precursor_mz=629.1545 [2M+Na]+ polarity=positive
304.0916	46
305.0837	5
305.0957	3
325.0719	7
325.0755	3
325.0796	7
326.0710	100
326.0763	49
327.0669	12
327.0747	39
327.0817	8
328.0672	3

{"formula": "C15H11F2N3O2", "instrument": "Bruker timsTOF Pro 2", "collision_energy": "20 eV", "ccs": "224.2"}
